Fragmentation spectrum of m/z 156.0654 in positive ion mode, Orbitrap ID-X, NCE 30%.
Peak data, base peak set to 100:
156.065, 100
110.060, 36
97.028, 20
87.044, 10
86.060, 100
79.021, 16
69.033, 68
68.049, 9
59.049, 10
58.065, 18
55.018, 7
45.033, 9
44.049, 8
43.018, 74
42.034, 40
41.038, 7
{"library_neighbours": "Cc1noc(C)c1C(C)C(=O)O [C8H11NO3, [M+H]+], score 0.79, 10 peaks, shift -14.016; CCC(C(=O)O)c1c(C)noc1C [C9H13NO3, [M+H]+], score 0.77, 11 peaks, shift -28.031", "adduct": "[M+H]+", "candidate_formulas": "C5H11F2NS (+0.6 ppm), C7H9NO3 (-0.8 ppm)", "formula": "C7H9NO3", "neutral_losses": "CH2O2 (formic acid (or H2O + CO)) to 110.060", "smiles": "Cc1noc(C)c1CC(=O)O"}
